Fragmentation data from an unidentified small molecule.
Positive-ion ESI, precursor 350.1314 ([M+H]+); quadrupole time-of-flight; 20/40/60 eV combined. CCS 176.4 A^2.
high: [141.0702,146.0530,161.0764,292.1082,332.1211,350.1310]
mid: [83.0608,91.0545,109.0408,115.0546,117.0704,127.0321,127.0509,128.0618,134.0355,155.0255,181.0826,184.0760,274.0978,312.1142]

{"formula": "C17H17F2N3O3", "smiles": "Cn1ncc(C(=O)O)c1C(=O)NCC1(c2ccccc2)CC(F)(F)C1"}
